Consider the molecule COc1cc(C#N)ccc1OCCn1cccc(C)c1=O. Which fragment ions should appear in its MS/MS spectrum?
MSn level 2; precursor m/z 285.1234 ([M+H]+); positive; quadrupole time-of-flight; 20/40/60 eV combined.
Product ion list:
m/z = 65.0394, 80.0502, 92.0499, 109.0526, 136.0760, 146.0245, 148.0399, 285.1240
abundance = 2, 16, 37, 16, 100, 2, 5, 38
